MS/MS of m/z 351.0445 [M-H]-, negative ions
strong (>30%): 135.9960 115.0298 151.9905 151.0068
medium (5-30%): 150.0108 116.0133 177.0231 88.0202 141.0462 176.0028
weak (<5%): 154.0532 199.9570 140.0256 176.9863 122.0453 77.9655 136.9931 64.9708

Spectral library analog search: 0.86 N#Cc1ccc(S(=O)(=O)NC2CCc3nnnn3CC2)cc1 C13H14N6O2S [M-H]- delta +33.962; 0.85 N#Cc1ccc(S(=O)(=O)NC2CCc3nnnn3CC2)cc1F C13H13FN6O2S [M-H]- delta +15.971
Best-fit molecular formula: C13H13ClN6O2S
Fragmentation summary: 199.9570 C7H3ClNO2S-; 135.9960 C7H3ClN-
Top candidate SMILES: N#Cc1ccc(S(=O)(=O)NC2CCc3nnnn3CC2)cc1Cl
MS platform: Bruker timsTOF Pro 2
Energy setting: 60 eV
CCS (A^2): 175.9
